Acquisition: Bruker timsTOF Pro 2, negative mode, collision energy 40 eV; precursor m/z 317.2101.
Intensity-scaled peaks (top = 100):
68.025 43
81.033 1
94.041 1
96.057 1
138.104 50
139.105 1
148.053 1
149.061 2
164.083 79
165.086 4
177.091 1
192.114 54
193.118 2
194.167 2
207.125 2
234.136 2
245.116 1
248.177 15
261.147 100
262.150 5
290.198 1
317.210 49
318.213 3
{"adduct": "[M-H]-", "formula": "C16H26N6O", "smiles": "CC(C(=O)Nc1cc(C(C)(C)C)nn1C(C)(C)C)n1cncn1"}
